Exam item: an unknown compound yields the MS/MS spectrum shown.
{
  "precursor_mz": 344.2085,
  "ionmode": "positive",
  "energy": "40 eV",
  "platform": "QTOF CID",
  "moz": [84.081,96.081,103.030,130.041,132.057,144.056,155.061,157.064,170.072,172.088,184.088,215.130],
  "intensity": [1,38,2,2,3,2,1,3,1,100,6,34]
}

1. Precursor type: [M+H]+
2. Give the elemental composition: C18H25N5O2
3. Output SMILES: CC1CN(C(=O)CN2CCC(CNc3ccc(C#N)cn3)C2)CCO1
